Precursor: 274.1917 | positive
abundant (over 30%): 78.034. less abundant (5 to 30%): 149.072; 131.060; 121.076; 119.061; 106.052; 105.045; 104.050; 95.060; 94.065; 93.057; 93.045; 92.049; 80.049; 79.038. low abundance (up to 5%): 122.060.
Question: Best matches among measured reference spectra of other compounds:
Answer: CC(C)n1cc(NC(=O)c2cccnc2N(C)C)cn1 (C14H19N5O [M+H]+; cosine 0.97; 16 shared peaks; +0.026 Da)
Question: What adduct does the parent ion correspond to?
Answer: [M+H]+
Question: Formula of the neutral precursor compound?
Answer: C16H23N3O
Question: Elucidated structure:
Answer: CN(C)c1ncccc1C(=O)N1CC2CCCCC2C1
Question: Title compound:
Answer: 3-[(3aR,7aS)-octahydro-1H-isoindole-2-carbonyl]-N,N-dimethylpyridin-2-amine
Question: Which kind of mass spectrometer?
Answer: Bruker timsTOF Pro 2
Question: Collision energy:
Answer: 60 eV
Question: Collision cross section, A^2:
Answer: 166.8
